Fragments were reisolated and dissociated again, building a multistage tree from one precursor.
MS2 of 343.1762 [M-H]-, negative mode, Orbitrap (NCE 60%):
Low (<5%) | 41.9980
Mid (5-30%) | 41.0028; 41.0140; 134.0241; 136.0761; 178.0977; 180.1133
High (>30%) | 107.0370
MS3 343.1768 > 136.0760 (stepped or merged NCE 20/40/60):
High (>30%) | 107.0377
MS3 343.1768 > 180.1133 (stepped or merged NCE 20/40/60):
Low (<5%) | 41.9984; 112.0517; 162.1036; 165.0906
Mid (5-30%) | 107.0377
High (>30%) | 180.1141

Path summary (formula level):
C18H23N4O3- -(C10H13N3O2)-> C8H10NO-
C18H23N4O3- -(C9H9NO2)-> C9H14N3O-
Formula: C18H24N4O3
Translate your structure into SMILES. CCOc1ccc(NC(=O)C2CC(=O)NC(N3CCCCC3)=N2)cc1
